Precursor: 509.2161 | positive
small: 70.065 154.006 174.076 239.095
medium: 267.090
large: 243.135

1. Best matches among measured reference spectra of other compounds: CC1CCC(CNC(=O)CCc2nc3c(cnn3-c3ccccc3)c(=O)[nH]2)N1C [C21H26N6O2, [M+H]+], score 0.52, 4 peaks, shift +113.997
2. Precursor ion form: [M+H]+
3. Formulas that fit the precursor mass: C24H33ClN4O6 (-0.1 ppm), C21H33F5O8 (-1.4 ppm), C28H30F2N4OS (-4.0 ppm), C22H38ClFN4O2S2 (-4.0 ppm); 165 CHNOPSFCl formulas within 5 ppm
4. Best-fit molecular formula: C24H33ClN4O6
5. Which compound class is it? Organic acids and derivatives > Carboxylic acids and derivatives > Amino acids, peptides, and analogues
6. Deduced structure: CCOC1OC(=O)CC1NC(=O)C1CCCN1C(=O)C(NC(=O)c1ccc(N)c(Cl)c1)C(C)(C)C
7. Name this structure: Belnacasan
8. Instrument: Orbitrap ID-X
9. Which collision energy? 15% (normalized)
